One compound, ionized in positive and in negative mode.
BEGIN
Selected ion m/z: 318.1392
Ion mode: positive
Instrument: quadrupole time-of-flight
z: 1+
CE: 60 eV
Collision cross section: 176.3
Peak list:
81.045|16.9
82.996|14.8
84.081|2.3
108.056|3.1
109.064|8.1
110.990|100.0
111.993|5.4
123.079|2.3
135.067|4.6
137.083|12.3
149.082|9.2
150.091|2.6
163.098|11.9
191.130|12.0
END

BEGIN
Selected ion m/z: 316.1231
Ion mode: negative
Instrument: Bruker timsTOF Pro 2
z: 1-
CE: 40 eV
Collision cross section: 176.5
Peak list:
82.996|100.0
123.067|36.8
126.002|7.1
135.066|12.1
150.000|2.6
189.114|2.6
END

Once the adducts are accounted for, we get 317.1319 from 318.1392 as [M+H]+; 317.1304 from 316.1231 as [M-H]-.
1. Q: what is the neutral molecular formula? C15H19N5OS
2. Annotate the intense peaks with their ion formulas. from the [M-H]- precursor, 135.066 C6H7N4-, 126.002 C5H4NOS-, 123.067 C5H7N4-, 82.996 C4H3S-
3. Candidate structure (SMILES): CNc1cc(N2CCCC2CNC(=O)c2ccsc2)ncn1
